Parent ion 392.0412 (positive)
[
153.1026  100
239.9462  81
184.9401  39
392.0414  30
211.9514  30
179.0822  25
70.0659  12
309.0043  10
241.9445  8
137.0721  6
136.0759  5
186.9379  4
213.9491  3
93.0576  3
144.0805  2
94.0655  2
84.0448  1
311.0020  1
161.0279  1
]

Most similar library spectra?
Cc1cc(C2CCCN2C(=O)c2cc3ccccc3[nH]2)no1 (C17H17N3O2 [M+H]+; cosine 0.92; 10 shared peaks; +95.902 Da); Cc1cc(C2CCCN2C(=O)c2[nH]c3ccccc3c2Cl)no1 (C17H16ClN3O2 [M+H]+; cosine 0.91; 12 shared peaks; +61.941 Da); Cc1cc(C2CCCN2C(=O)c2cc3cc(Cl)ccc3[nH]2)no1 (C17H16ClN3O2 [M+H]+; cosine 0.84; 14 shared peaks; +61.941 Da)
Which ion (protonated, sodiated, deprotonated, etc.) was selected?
[M+H]+
Proposed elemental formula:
C17H15BrFN3O2
Which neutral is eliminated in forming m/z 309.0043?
C4H5NO
Compound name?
6-bromo-4-fluoro-2-[2-(5-methyl-1,2-oxazol-3-yl)pyrrolidine-1-carbonyl]-1H-indole
Output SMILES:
Cc1cc(C2CCCN2C(=O)c2cc3c(F)cc(Br)cc3[nH]2)no1
Instrument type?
Bruker timsTOF Pro 2
CE:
20/40/60 eV combined
CCS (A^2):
181.3
